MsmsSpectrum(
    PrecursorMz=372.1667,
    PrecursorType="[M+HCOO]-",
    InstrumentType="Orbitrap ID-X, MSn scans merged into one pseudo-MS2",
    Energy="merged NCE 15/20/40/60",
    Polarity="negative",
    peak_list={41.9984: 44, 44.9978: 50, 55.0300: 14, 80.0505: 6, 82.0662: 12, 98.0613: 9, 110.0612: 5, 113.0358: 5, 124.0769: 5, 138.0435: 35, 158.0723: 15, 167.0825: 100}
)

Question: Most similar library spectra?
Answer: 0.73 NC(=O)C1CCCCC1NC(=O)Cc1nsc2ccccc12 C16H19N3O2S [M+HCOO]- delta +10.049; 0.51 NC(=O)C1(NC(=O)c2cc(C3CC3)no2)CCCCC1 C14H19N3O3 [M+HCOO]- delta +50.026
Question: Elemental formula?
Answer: C17H21N5O2
Question: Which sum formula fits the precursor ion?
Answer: C18H22N5O4-
Question: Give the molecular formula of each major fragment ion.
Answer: 167.0825 C8H11N2O2-, 138.0435 C6H6N2O2-, 41.9984 CNO-
Question: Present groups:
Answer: amide, benzene ring, piperidine
Question: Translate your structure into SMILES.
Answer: CNC(=O)C1CCCCN1C(=O)Cn1cnc(-c2ccccc2)n1
